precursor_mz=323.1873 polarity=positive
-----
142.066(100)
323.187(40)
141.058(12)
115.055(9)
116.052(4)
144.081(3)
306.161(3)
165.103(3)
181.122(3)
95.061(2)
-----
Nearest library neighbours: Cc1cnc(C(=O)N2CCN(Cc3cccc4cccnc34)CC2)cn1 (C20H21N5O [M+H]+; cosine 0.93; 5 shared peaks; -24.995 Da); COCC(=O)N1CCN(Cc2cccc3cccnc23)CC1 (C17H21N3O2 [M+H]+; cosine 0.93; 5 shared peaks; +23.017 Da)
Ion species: [M+H]+
Composition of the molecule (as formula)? C19H22N4O
Label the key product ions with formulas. 144.081 C10H10N+; 142.066 C10H8N+; 141.058 C10H7N+; 116.052 C8H6N+
Which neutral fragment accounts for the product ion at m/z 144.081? C9H13N3O
RDBE: 11
SMILES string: Cn1cc(C2OCCCC2NCc2ccc3ncccc3c2)cn1
Instrument: Bruker timsTOF Pro 2
Which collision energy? 20/40/60 eV combined
Collision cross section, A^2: 177.5
